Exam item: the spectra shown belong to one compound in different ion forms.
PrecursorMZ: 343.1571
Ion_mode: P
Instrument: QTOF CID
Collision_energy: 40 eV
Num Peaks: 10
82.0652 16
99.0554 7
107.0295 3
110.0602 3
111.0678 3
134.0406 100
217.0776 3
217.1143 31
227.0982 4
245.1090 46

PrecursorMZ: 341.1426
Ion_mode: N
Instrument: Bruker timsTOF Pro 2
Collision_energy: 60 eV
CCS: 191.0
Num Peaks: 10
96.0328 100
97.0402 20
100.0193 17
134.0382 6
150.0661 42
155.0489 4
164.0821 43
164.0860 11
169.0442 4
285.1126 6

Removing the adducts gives 342.1498 from 343.1571 as [M+H]+, 342.1499 from 341.1426 as [M-H]-.
{"formula": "C18H19FN4O2", "fragments": "from the [M-H]- precursor, 164.0821 C8H10N3O-, 150.0661 C7H8N3O-, 100.0193 C7H2N-, 97.0402 C4H5N2O-, 96.0328 C4H4N2O-", "smiles": "Cc1cc(NC(=O)C2CCN(Cc3ccc(C#N)cc3F)CC2)no1"}
